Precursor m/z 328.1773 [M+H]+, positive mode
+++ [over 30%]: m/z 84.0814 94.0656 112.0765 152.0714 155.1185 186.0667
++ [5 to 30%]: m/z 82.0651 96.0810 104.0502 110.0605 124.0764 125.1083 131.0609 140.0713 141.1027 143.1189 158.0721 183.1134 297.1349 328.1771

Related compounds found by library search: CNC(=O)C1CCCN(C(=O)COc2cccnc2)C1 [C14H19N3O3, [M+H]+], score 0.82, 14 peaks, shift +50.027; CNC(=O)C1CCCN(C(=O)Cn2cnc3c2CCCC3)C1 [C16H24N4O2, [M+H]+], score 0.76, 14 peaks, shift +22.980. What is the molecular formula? C17H21N5O2. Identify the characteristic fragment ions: 84.0814 = tetrahydropyridinium (piperidine type). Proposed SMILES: CNC(=O)C1CCCN(C(=O)Cn2cnc(-c3ccccc3)n2)C1. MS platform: Bruker timsTOF Pro 2. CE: 40 eV. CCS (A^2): 181.9.
